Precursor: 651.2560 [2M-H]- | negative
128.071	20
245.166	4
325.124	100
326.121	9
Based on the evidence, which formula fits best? C15H22N2O4S. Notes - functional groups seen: carboxylic acid, sulfonamide, benzene ring, piperidine. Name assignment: 1-{[(3,5-dimethylphenyl)methyl]sulfamoyl}piperidine-4-carboxylic acid. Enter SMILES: Cc1cc(C)cc(CNS(=O)(=O)N2CCC(C(=O)O)CC2)c1. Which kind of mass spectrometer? Bruker timsTOF Pro 2. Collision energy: stepped 20/40/60 eV. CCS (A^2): 243.0.
